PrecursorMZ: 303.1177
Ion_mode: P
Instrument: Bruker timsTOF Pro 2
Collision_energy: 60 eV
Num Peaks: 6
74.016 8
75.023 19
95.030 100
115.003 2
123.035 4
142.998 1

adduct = [M+H]+
formula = C13H19FN2O3S
fragments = 95.030 C6H4F+, 75.023 C6H3+, 74.016 C6H2+
smiles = CNC(=O)C(CC(C)C)NS(=O)(=O)c1ccc(F)cc1
